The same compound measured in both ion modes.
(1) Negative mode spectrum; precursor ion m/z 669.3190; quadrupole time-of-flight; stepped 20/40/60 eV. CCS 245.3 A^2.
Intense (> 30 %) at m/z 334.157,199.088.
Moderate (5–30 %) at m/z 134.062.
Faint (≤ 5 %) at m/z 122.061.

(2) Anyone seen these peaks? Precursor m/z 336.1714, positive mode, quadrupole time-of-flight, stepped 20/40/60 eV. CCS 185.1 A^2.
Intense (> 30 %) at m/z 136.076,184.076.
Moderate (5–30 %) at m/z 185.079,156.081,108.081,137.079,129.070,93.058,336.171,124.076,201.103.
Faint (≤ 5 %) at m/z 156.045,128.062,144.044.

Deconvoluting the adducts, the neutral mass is 335.1631 from 669.3190 as [2M-H]-, 335.1641 from 336.1714 as [M+H]+.
Which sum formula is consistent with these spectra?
C20H21N3O2
Can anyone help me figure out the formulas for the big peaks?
from the [2M-H]- precursor, 334.157 C20H20N3O2-; 199.088 C12H11N2O-; 134.062 C8H8NO-; 122.061 C7H8NO-
Putative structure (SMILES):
C=CCn1cc(C(=O)NCc2c(C)cc(C)[nH]c2=O)c2ccccc21
Name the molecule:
N-[(4,6-dimethyl-2-oxo-1,2-dihydropyridin-3-yl)methyl]-1-(prop-2-en-1-yl)-1H-indole-3-carboxamide
